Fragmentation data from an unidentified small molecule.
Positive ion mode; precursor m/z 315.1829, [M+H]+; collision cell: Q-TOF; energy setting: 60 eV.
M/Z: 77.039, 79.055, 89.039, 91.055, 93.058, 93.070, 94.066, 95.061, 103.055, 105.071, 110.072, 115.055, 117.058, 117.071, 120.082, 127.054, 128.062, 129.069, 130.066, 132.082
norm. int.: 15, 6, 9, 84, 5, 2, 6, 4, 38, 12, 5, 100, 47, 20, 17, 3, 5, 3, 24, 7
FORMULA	C17H22N4O2
GROUPS	amide; benzene ring
SMILES	CCOC(CNC(=O)Cn1cc(C2CC2)nn1)c1ccccc1
